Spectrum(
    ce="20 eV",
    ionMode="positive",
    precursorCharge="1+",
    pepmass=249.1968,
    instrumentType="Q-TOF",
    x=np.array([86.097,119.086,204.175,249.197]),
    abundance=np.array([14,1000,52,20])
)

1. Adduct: [M+H]+
2. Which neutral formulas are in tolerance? C12H25FN2O2 (-1.9 ppm), C15H24N2O (+2.7 ppm), C13H29O2P (-4.0 ppm), C14H29ClO (-4.7 ppm), C8H21FN8 (+8.9 ppm)
3. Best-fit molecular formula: C15H24N2O
4. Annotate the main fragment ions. 204.175 C14H22N+; 119.086 C9H11+
5. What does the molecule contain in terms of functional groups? amide; secondary amine; benzene ring
6. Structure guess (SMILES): Cc1ccc(CNC(C)(C(N)=O)C(C)C)cc1C
